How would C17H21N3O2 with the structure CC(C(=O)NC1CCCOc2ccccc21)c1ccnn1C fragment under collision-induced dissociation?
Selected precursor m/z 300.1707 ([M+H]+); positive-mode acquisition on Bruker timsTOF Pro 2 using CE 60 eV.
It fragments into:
mz 77.0391 intens 8 "C6H5+", mz 79.0547 intens 3 "C6H7+", mz 81.0450 intens 3 "C4H5N2+", mz 82.0655 intens 5 "C5H8N+", mz 91.0546 intens 60 "C7H7+", mz 94.0529 intens 5 "C5H6N2+", mz 95.0608 intens 5 "C5H7N2+", mz 103.0544 intens 3 "C8H7+", mz 107.0498 intens 34 "C7H7O+", mz 109.0764 intens 100 "C6H9N2+", mz 115.0552 intens 3 "C9H7+", mz 117.0706 intens 3 "C9H9+", mz 119.0864 intens 6 "C9H11+", mz 127.0546 intens 4 "C10H7+", mz 128.0627 intens 7 "C10H8+", mz 131.0496 intens 9 "C9H7O+", mz 132.0573 intens 17 "C7H6N3+", mz 147.0805 intens 5 "C10H11O+"
Collision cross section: 171.0
